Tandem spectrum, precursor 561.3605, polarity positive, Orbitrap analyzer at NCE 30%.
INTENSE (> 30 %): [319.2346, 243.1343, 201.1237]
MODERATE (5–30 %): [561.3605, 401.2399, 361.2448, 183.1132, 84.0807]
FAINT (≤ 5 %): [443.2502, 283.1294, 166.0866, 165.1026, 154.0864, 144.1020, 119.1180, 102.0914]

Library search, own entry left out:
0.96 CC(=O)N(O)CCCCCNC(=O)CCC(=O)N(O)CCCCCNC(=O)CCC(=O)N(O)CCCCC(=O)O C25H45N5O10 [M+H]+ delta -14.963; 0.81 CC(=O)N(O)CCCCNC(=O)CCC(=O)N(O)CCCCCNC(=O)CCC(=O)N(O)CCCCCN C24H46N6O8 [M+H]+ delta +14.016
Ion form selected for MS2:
[M+H]+
What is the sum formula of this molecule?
C25H48N6O8
Q: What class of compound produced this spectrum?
Carboxylic acid derivatives
Best-matching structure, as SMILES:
CC(=O)N(O)CCCCCNC(=O)CCC(=O)N(O)CCCCCNC(=O)CCC(=O)N(O)CCCCCN
So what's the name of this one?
deferoxamine
